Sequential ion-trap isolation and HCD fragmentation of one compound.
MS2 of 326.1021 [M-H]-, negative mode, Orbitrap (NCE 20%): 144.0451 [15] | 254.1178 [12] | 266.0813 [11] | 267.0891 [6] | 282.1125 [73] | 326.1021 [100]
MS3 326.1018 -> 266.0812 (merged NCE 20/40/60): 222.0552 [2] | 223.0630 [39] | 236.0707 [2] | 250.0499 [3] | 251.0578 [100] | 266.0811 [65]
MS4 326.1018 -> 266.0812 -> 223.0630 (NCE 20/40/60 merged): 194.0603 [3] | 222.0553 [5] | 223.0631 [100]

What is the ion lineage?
C18H16NO5- -(C2H4O2)-> C16H12NO3- -(C2H3O)-> C14H9NO2-
Which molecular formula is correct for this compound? C18H17NO5. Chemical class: Cinnamic acid amides. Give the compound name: tranilast. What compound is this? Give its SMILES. COc1ccc(C=CC(=O)Nc2ccccc2C(=O)O)cc1OC.
